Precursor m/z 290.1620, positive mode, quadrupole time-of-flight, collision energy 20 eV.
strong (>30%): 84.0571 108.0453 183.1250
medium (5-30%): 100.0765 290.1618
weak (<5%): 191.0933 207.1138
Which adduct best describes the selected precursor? [M+H]+
Monoisotopic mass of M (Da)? 289.1539
Which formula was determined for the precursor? C14H20N5O2+
What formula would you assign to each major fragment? 183.1250 C8H15N4O+, 108.0453 C6H6NO+, 84.0571 C3H6N3+
Which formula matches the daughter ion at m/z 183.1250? C8H15N4O+
For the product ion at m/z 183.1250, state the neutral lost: C6H5NO
Based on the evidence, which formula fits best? C14H19N5O2
rdbe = 8
Functional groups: amide, methoxy, pyrrolidine
Propose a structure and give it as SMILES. Cc1[nH]ccc1C(=O)N1CC(OC)CC1c1nncn1C
